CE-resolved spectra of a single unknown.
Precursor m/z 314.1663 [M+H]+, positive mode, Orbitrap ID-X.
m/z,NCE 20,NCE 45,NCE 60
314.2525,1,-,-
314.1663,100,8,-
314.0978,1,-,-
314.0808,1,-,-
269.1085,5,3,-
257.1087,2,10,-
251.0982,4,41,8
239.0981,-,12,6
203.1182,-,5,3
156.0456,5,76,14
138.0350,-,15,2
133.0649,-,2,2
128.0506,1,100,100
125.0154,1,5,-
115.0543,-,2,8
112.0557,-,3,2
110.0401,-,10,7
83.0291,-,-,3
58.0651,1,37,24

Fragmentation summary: 251.0982 C16H12FN2+, 239.0981 C15H12FN2+, 138.0350 C7H5FNO+, 58.0651 C3H8N+. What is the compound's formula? C18H20FN3O. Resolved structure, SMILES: CCN1CCc2c(cccc2NC(=O)c2ccc(F)c(C)n2)C1.
